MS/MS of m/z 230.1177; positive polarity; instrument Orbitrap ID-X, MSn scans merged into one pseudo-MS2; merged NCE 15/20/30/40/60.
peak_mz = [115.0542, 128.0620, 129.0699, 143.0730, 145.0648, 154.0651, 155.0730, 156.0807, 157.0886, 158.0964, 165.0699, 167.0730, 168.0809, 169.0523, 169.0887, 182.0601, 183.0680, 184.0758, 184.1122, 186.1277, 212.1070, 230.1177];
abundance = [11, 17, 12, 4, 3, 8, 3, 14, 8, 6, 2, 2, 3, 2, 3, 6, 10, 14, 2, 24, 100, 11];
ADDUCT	[M+H]+
FORMULA	C14H15NO2
FRAGMENTS	212.1070 C14H14NO+, 186.1277 C13H16N+, 184.0758 C12H10NO+, 183.0680 C12H9NO+, 156.0807 C11H10N+
NAME	1-Ethyl-2-methyl-4-phenyl-1H-pyrrole-3-carboxylic acid
SMILES	CCn1cc(-c2ccccc2)c(C(=O)O)c1C
